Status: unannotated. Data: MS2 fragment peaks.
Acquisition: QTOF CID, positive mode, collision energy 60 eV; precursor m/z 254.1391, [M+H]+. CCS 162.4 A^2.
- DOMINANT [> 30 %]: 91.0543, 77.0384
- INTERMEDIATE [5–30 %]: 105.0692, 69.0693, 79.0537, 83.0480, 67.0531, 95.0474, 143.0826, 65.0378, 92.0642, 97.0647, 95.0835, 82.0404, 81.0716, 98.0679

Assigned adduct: [M+H]+. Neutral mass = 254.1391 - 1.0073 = 253.1318 Da.
Taking C13H19NO4 from the 9 candidates at 10 ppm (+1.6 ppm error, RDBE 5).
How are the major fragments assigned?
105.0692 C8H9+, loss of C5H11NO4
95.0474 C6H7O+, loss of C7H13NO3
91.0543 C7H7+, loss of C6H13NO4
83.0480 C5H7O+, loss of C8H13NO3
79.0537 C6H7+, loss of C7H13NO4
77.0384 C6H5+, loss of C7H15NO4
69.0693 C5H9+, loss of C8H11NO4
67.0531 C5H7+, loss of C8H13NO4
65.0378 C5H5+, loss of C8H15NO4
Solution: rac-(1R,2R)-2-({7,7-dimethyl-2-oxabicyclo[3.2.0]heptan-6-yl}carbamoyl)cyclopropane-1-carboxylic acid (C13H19NO4), SMILES CC1(C)C(NC(=O)C2CC2C(=O)O)C2CCOC21.
